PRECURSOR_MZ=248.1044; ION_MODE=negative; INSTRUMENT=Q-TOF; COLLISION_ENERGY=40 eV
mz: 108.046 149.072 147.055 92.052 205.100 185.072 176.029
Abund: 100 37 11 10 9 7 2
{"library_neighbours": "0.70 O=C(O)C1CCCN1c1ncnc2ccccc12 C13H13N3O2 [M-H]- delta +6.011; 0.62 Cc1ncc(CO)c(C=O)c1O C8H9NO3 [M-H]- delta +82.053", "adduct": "[M-H]-", "neutral_mass": "249.1113", "formula": "C12H15N3O3", "fragments": "205.100 C11H13N2O2-, 149.072 C8H9N2O-, 147.055 C8H7N2O-, 108.046 C6H6NO-, 92.052 C6H6N-", "rdbe": "7", "groups": "amide, pyridine, pyrrolidine", "smiles": "Cc1cc(C(=O)N2CCCC2C(N)=O)cc(O)n1", "name": "(2S)-1-(2-hydroxy-6-methylpyridine-4-carbonyl)pyrrolidine-2-carboxamide"}
